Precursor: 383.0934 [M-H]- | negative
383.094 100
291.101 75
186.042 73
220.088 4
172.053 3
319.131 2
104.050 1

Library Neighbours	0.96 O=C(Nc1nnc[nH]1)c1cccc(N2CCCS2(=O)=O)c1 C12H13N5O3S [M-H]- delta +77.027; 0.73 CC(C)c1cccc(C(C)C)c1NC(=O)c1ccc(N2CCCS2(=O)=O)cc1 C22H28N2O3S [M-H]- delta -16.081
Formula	C17H16N6O3S
Fragments	291.101 C15H11N6O-; 186.042 C8H4N5O-
Smiles	O=C(Nc1nnc(-c2ccccn2)[nH]1)c1cccc(N2CCCS2(=O)=O)c1
Instrument	Bruker timsTOF Pro 2
Collision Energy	stepped 20/40/60 eV
Ccs	197.7
